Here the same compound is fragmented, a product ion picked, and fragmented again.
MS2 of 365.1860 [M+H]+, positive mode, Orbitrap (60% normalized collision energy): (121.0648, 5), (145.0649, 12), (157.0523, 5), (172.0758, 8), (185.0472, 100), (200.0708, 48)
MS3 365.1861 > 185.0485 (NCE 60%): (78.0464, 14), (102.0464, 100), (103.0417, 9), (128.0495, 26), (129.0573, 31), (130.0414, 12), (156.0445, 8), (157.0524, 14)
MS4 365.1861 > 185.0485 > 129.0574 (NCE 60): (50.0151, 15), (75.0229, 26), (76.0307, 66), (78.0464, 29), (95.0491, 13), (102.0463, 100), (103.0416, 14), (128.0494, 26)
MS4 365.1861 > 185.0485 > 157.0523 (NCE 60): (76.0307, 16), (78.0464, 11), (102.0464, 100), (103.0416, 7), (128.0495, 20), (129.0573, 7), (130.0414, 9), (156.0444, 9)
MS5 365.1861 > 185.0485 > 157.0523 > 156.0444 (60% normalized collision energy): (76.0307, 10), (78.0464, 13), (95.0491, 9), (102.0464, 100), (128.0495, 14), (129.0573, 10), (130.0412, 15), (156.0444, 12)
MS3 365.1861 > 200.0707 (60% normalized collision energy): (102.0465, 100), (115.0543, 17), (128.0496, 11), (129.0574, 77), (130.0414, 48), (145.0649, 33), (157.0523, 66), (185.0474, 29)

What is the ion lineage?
C22H25N2O3+ -(C11H18NO)-> C11H7NO2+ -(C2O2)-> C9H7N+
C22H25N2O3+ -(C11H18NO)-> C11H7NO2+ -(CO)-> C10H7NO+ -(H)-> C10H6NO+
C22H25N2O3+ -(C10H15NO)-> C12H10NO2+
Molecular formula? C22H24N2O3
Top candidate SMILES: CCOc1ccccc1CCNC(=O)C=Cc1c[nH]c2c(OC)cccc12
